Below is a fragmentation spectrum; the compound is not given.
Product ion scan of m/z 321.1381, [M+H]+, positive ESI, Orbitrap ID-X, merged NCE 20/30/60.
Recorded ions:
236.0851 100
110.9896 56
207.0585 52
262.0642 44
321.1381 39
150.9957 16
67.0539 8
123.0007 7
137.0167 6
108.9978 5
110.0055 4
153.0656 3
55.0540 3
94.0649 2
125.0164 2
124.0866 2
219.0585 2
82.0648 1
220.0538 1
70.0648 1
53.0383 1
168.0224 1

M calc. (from [M+H]+): 321.1381 - 1.0073 = 320.1308 Da
Got 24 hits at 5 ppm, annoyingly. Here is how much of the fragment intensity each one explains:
C9H19F3N4O5 +0.2 ppm, 69%
C15H20N4O2S +0.4 ppm, 100%
C14H22ClFN2O3 +1.6 ppm, 79%
C13H22FN2O4P +2.2 ppm, 77%
C10H21ClN8S +3.1 ppm, 82%
Assigned: C15H20N4O2S; ppm error +0.4; rings + double bonds 8.
Annotated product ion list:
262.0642 C12H12N3O2S+, loss of C3H9N
236.0851 C11H14N3OS+, loss of C4H7NO
207.0585 C10H11N2OS+, loss of C5H10N2O
150.9957 C6H3N2OS+, loss of C9H18N2O
67.0539 C5H7+, loss of C10H14N4O2S
Bond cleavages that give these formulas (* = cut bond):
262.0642 *C(=O)N1CCCC(c2nnc(-c3cccs3)o2)C1
236.0851 *N1CCCC(c2nnc(-c3cccs3)o2)C1
150.9957 *c1nnc(-c2cccs2)o1
Annotation: CC(C)NC(=O)N1CCCC(c2nnc(-c3cccs3)o2)C1, C15H20N4O2S
